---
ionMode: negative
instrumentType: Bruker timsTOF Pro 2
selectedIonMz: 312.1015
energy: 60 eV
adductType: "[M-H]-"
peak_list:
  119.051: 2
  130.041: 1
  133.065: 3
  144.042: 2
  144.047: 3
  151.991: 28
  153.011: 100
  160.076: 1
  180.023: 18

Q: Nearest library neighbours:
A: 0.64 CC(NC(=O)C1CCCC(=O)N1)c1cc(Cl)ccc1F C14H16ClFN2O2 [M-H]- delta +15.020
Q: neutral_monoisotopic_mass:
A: 313.1081
Q: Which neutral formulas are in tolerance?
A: C15H20ClNO4 (+2.2 ppm), C13H25ClFNS2 (-4.2 ppm), C13H16F5NO2 (-4.3 ppm), C8H14F3N7O3 (-7.2 ppm), C16H15N3O4 (+8.0 ppm); 44 CHNOPSFCl formulas within 10 ppm
Q: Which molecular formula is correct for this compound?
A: C15H20ClNO4
Q: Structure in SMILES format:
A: CC(C)Oc1ccc(CN2CCOCC2C(=O)O)cc1Cl
Q: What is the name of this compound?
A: 4-{[3-chloro-4-(propan-2-yloxy)phenyl]methyl}morpholine-3-carboxylic acid
